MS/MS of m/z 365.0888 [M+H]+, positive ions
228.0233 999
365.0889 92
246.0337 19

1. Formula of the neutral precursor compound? C16H14F2N4O2S
2. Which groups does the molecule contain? amide; morpholine; thiophene; pyrazole; pyrimidine
3. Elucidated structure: O=C(c1cnn2c(-c3cccs3)ccnc12)N1CCOC(C(F)F)C1
4. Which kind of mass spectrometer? Bruker timsTOF Pro 2
5. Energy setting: 20 eV
6. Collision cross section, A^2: 175.7
